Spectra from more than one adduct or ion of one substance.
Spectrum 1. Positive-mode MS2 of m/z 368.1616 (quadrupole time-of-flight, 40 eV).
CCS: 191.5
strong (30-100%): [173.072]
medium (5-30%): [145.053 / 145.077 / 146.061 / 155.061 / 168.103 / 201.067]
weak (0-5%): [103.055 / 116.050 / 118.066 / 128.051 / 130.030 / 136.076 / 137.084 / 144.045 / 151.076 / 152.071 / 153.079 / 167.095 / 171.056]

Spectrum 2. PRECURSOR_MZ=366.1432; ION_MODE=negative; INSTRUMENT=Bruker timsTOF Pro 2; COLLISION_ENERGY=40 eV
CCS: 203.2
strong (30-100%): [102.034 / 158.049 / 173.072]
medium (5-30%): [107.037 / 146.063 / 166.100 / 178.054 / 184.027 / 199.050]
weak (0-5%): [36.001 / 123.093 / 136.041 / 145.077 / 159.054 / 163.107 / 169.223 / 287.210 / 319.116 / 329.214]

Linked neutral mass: 367.1543 from 368.1616 as [M+H]+, 367.1505 from 366.1432 as [M-H]-
Question: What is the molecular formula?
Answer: C20H21N3O4
Question: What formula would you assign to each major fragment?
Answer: from the [M-H]- precursor, 199.050 C11H7N2O2-; 184.027 C10H4N2O2-; 173.072 C10H9N2O-; 158.049 C9H6N2O-; 102.034 C7H4N-
Question: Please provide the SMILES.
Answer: Cc1cc(OC)c(OC)cc1NC(=O)Cc1nn(C)c(=O)c2ccccc12
